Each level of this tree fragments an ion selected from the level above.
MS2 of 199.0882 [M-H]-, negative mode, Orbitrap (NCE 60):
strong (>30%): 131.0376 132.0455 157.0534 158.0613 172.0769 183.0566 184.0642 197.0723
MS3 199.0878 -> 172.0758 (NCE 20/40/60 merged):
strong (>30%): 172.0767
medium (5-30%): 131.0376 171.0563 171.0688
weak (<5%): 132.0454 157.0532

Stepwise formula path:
C12H11N2O- -(CHN)-> C11H10NO-
{"formula": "C12H12N2O", "np_class": "Alkaloids; Tryptophan alkaloids", "name": "harmalol", "smiles": "CC1=NCCc2c1[nH]c1cc(O)ccc21", "main_genus": "Peganum"}
